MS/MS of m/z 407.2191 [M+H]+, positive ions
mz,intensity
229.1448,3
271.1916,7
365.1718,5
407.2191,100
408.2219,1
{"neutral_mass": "406.2117", "candidate_formulas": "C22H26N6O2 (+0.2 ppm), C18H31FN2O7 (+0.7 ppm), C13H33Cl2FN8O (-5.0 ppm); 46 CHNOPSFCl formulas within 5 ppm", "formula": "C22H26N6O2", "precursor_ion": "C22H27N6O2+", "smiles": "N1(C(=O)Cn2ncccc2=O)CC2CN(c3nc4ccccc4n3C(C)C)CC2C1", "instrument": "Orbitrap ID-X", "collision_energy": "NCE 20"}
